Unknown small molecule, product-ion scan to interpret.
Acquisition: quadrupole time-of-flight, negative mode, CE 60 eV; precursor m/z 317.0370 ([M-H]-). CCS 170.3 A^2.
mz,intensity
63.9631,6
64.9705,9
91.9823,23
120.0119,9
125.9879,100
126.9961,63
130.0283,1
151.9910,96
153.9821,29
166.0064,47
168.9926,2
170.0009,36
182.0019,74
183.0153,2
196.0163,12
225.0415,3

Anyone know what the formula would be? C12H15ClN2O4S. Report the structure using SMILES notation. O=C(NCCN1CCCS1(=O)=O)c1ccc(O)c(Cl)c1.
